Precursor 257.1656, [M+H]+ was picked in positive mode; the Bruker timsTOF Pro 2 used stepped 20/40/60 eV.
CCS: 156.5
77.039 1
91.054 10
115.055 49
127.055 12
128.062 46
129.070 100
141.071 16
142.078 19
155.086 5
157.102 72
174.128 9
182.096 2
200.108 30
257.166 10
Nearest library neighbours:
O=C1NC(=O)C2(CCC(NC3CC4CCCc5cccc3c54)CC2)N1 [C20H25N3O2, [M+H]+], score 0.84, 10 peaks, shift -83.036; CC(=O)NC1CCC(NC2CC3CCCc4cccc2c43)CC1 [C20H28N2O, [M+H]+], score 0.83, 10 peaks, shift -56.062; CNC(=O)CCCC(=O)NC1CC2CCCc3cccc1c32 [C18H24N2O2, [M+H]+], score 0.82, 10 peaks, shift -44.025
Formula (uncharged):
C16H20N2O
Formula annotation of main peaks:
200.108 C13H14NO+; 157.102 C12H13+; 129.070 C10H9+; 128.062 C10H8+; 115.055 C9H7+
What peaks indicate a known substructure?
91.054 = benzyl/tropylium
double_bond_equivalents:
8
Groups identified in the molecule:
urea; benzene ring
Report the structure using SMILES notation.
O=C(NCC1CC12CCc1ccccc12)NC1CC1
